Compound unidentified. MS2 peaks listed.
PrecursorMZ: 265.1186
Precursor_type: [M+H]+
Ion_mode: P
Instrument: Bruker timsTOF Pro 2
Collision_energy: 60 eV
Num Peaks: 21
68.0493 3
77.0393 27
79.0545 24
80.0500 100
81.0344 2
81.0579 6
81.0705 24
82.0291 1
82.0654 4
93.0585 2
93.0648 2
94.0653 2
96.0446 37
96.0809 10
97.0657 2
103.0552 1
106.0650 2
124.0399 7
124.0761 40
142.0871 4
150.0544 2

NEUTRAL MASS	264.1110
FORMULA	C13H16N2O4
SMILES	Cc1cc(CC(=O)N2C3CCC2C(C(=O)O)C3)no1
